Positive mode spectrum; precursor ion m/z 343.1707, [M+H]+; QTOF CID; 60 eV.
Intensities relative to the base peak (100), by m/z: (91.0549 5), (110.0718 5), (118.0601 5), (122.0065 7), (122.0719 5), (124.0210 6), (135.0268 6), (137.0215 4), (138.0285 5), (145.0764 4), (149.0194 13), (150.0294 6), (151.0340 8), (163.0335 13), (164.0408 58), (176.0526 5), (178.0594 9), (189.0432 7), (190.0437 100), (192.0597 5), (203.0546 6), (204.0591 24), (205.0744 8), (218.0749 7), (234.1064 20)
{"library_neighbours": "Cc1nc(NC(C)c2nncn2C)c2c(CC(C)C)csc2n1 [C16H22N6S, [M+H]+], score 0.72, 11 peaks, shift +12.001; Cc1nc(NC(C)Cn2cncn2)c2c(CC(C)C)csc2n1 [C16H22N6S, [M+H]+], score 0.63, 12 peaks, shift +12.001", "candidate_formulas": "C17H22N6S (+2.2 ppm), C16H26N2O4S (+6.1 ppm), C18H27FO3S (-9.0 ppm); 53 CHNOPSFCl formulas within 10 ppm", "formula": "C17H22N6S", "smiles": "Cc1nc(N2CC(c3n[nH]c(C)n3)C2)c2c(CC(C)C)csc2n1"}
